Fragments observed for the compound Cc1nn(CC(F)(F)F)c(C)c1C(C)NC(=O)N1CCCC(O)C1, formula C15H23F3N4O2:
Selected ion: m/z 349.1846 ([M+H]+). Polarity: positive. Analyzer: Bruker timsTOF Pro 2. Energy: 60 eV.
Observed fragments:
strong (>30%): 135.0925 179.0799 [C7H10F3N2+] 205.0953 [C9H12F3N2+]
medium (5-30%): 84.0812 [C5H10N+] 109.0766 121.0770 122.0847 124.0378 150.0564 159.0739 165.0829 185.0890 [C9H11F2N2+] 248.1012 [C10H13F3N3O+]
weak (<5%): 80.0498 [C5H6N+] 104.0313 107.0609 [C6H7N2+]
